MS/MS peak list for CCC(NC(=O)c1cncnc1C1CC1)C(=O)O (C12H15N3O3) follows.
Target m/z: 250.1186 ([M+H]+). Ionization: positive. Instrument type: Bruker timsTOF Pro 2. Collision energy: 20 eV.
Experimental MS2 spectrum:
m=250.119;h=100 m=204.114;h=65 m=147.056;h=28 m=149.071;h=4 m=177.103;h=4
